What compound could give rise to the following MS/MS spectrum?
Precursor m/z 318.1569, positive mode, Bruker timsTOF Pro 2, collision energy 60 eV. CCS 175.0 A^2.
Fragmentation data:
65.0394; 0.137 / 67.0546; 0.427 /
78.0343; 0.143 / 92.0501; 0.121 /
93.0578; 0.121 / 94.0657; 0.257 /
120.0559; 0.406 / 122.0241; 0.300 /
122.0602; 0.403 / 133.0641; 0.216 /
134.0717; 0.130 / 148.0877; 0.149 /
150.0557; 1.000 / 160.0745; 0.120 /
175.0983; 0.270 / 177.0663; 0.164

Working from [M+H]+: M = 318.1569 - 1.0073 = 317.1496 Da.
Candidate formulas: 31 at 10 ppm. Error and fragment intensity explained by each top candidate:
C12H20FN5O4 -1.0 ppm, 96%
C15H19N5O3 +2.6 ppm, 100%
C9H20N9O2P +5.9 ppm, 100%
C10H17F2N9O -8.8 ppm, 100%
Tied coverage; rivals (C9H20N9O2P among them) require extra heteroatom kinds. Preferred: C15H19N5O3, +2.6 ppm, RDBE 9.
With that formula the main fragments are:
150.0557 C8H8NO2+, loss of C7H12N4O
122.0602 C7H8NO+, loss of C8H12N4O2
122.0241 C6H4NO2+, loss of C9H16N4O
120.0559 C6H6N3+, loss of C9H14N2O3
67.0546 C5H7+, loss of C10H13N5O3
The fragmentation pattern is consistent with COC1CC(c2ncn[nH]2)N(C(=O)c2coc(C3CCC3)n2)C1, formula C15H19N5O3.
